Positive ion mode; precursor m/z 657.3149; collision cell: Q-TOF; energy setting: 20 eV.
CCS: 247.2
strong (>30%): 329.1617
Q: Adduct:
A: [2M+H]+
Q: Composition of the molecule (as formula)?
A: C17H20N4O3
